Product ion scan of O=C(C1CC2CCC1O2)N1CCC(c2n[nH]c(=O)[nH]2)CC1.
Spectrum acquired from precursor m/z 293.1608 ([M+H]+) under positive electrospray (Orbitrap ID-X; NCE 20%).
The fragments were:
293.1609 100 C14H21N4O3+
169.1084 31 C7H13N4O+
195.0876 13 C8H11N4O2+
275.1504 10 C14H19N4O2+
125.0595 5 C7H9O2+
97.0646 5 C6H9O+
79.0540 4 C6H7+
